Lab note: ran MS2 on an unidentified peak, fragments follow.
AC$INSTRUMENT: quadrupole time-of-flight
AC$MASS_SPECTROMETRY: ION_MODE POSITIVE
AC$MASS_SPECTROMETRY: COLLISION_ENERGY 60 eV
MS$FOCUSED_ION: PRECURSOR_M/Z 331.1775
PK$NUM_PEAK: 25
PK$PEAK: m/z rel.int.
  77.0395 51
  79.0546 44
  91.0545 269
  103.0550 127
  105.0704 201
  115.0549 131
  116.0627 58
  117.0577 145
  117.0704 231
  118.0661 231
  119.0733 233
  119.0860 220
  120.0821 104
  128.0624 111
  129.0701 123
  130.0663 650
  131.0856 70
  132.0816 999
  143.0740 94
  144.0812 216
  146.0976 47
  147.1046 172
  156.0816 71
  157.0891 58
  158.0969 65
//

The [M+H]+ assignment implies a neutral mass of 331.1775 - 1.0073 = 330.1702 Da.
Accurate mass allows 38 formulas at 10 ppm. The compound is C17H22N4O3 (+3.1 ppm, 9 rings plus double bonds).
Main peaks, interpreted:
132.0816 C9H10N+, loss of C8H13N3O3
130.0663 C9H8N+, loss of C8H15N3O3
119.0860 C9H11+, loss of C8H12N4O3
117.0704 C9H9+, loss of C8H14N4O3
91.0545 C7H7+, loss of C10H16N4O3; benzyl/tropylium
Q: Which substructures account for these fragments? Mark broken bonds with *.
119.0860 *C(*)c1ccc(CC)cc1
117.0704 *C(*)c1ccc(CC)cc1
91.0545 *Cc1ccc(*)cc1
The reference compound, CCc1ccc(C2CN(C(=O)NCc3nonc3C)CCO2)cc1, has the formula C17H22N4O3.
